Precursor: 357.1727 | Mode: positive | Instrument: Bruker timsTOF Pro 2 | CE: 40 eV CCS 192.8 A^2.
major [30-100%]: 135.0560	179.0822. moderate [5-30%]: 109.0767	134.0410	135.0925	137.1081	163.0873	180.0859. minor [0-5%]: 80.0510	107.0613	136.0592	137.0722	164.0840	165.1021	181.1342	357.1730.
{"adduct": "[M+H]+", "fragments": "179.0822 C9H11N2O2+; 134.0410 C8H5FN+", "formula": "C19H21FN4O2", "smiles": "CCn1nc2c(c1C(=O)NCc1ccc(C#N)cc1F)CC(C)OC2C"}
